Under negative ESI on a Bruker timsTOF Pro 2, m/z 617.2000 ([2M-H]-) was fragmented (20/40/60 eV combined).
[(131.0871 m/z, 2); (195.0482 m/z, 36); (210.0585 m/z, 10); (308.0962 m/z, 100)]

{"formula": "C15H19NO4S", "precursor_ion": "C30H37N2O8S2-", "smiles": "c1cc(S(=O)(=O)NC(CC=C)C(=O)O)cc2c1CCCC2", "name": "2-(5,6,7,8-tetrahydronaphthalene-2-sulfonamido)pent-4-enoic acid"}
